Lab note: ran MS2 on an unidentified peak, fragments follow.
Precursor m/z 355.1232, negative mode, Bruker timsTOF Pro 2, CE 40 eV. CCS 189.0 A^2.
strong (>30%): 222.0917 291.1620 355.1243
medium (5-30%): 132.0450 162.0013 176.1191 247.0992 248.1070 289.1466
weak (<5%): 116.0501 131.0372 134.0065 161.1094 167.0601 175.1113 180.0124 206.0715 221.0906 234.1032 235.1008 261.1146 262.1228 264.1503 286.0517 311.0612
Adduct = [M-H]-
Formula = C18H20N4O2S
Rdbe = 11
Smiles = Cc1cc(C#N)ccc1S(=O)(=O)Nc1ccc(N2CCCCC2)nc1
